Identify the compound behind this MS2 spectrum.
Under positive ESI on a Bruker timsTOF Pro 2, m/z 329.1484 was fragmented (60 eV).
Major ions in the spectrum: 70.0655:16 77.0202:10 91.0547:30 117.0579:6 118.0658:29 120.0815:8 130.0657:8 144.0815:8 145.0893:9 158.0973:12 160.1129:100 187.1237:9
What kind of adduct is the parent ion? [M+H]+
Exact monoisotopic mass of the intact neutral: 328.1399
Parent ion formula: C16H20F3N2O2+
What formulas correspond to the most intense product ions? 158.0973 C8H13FNO+; 145.0893 C7H12FNO+; 91.0547 C7H7+; 77.0202 C3H3F2+; 70.0655 C4H8N+
Note: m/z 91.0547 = C7H7+
The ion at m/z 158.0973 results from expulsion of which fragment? C8H7F2NO
Assigned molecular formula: C16H19F3N2O2
Calc. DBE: 7
Which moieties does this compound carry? amide, lactam, benzene ring, trifluoromethyl
Resolved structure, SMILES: Cc1ccc(N2CCCC(NC(=O)CCC(F)(F)F)C2=O)cc1
